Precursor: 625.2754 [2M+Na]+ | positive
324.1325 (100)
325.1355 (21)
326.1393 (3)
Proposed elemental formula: C16H19N3O3. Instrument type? Bruker timsTOF Pro 2. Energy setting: 20/40/60 eV combined. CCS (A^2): 249.3.
